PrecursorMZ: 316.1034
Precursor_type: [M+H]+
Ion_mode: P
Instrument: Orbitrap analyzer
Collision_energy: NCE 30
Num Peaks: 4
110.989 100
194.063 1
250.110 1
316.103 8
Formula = C14H21NO3S2
Fragments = 110.989 C5H3OS+
Smiles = CC(C)CS(=O)(=O)C1CCCN(C(=O)c2ccsc2)C1
Name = 3-(2-methylpropanesulfonyl)-1-(thiophene-3-carbonyl)piperidine
